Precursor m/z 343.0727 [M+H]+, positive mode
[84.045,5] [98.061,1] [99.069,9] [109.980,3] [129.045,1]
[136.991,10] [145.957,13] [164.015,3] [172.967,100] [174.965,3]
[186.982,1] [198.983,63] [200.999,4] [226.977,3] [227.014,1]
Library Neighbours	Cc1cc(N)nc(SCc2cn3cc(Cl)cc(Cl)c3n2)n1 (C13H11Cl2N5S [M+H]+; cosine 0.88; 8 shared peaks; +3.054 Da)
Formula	C14H16Cl2N4O2
Groups	amide, tertiary amine, pyridine, morpholine, imidazole, aryl chloride
Smiles	n1c(CN2CCOC(C)C2C(N)=O)cn2cc(Cl)cc(Cl)c12
Instrument	Bruker timsTOF Pro 2
Collision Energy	60 eV
Ccs	172.7
